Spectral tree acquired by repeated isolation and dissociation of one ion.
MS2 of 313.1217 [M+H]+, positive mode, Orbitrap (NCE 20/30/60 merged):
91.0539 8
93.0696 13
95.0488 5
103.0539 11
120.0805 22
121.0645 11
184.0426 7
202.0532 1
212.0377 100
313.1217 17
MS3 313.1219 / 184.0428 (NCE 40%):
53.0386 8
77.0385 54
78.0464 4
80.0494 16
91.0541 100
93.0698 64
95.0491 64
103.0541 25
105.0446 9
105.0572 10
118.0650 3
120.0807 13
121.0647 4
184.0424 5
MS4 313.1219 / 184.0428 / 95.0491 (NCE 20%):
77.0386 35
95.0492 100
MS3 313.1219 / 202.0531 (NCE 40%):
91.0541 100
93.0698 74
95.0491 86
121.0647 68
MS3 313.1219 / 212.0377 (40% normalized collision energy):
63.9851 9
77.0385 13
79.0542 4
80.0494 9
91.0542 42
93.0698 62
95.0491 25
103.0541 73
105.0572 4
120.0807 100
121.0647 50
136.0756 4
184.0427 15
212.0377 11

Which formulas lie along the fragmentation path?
C14H21N2O4S+, minus C6H11NO2 gives C8H10NO2S+, minus C2H3NOS gives C6H7O+
C14H21N2O4S+, minus C5H11NO gives C9H10NO3S+
- Formula: C14H20N2O4S
- Identify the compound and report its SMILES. Cc1cc(S(N)(=O)=O)cc(C(=O)NCC2CCCO2)c1C
